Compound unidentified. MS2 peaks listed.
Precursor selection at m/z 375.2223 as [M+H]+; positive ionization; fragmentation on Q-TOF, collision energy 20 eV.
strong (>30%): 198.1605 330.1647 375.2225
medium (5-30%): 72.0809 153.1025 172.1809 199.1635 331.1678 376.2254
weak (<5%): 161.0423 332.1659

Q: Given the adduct [M+H]+, what is the neutral mass? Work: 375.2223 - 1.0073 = 374.2150 Da.
10 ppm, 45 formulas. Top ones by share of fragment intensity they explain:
C17H31FN4O2S -0.4 ppm, 76%
C20H30N4OS +2.6 ppm, 77%
C12H26N10O4 +3.1 ppm, 77%
C10H28F2N10OS +3.7 ppm, 71%
C17H28F2N4O3 +5.5 ppm, 63%
Peak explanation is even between C20H30N4OS and C12H26N10O4. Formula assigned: C20H30N4OS (+2.6 ppm, RDBE 8).
Fragment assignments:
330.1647 C18H24N3OS+, loss of dimethylamine or ethylamine (C2H7N)
198.1605 C10H20N3O+, loss of C10H11NS
172.1809 C9H22N3+, loss of C11H9NOS
153.1025 C8H13N2O+, loss of C12H18N2S
72.0809 C4H10N+, loss of C16H21N3OS
Fragment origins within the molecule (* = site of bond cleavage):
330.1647 *CCN1CCC(NC(=O)NC(C)c2cc3ccccc3s2)CC1
198.1605 *C(=O)NC1CCN(CCN(C)C)CC1
172.1809 *NC1CCN(CCN(C)C)CC1
153.1025 *CCN1CCC(NC(*)=O)CC1
The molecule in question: 3-[1-(1-benzothiophen-2-yl)ethyl]-1-{1-[2-(dimethylamino)ethyl]piperidin-4-yl}urea (C20H30N4OS), SMILES CC(NC(=O)NC1CCN(CCN(C)C)CC1)c1cc2ccccc2s1.
